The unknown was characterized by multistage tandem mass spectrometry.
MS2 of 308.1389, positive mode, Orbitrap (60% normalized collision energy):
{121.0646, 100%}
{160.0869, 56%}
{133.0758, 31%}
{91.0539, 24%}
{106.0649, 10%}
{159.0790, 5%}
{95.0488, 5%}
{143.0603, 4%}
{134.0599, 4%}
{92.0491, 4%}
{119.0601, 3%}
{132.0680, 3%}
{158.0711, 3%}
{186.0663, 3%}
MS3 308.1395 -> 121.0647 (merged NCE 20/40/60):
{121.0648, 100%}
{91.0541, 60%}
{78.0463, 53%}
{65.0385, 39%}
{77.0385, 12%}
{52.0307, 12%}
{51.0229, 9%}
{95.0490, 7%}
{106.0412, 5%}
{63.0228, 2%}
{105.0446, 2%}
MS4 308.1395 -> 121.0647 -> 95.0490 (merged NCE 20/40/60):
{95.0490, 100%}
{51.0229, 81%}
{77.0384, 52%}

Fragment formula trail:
C18H18N3O2+ -(C10H9N3O)-> C8H9O+ -(C2H2)-> C6H7O+
{"adduct": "[M+H]+", "formula": "C18H17N3O2", "smiles": "COc1cccc(CC(=O)Nc2ccc(-c3ccn[nH]3)cc2)c1"}
